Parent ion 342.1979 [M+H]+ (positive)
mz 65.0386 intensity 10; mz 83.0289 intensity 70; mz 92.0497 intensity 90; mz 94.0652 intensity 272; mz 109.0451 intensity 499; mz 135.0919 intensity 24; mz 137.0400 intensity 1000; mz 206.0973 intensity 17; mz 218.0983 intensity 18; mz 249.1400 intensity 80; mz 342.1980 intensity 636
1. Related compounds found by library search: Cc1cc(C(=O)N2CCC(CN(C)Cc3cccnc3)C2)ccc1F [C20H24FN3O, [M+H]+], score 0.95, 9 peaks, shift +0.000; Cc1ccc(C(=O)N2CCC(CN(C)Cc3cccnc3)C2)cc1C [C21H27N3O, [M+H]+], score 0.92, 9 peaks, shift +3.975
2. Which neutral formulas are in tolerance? C20H24FN3O (+0.8 ppm), C22H28ClN (-1.2 ppm), C11H27N5O7 (-1.2 ppm), C15H30F2NO3P (-7.4 ppm), C12H25F2N5O4 (+9.3 ppm); 29 CHNOPSFCl formulas within 10 ppm
3. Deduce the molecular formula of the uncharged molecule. C20H24FN3O
4. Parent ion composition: C20H25FN3O+
5. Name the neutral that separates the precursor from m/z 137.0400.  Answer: C12H19N3
6. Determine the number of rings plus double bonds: 10
7. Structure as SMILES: c1cncc(CN(C)CC2CCN(C(=O)c3ccc(F)cc3C)C2)c1
8. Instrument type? Bruker timsTOF Pro 2
9. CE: stepped 20/40/60 eV
10. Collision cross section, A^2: 177.3
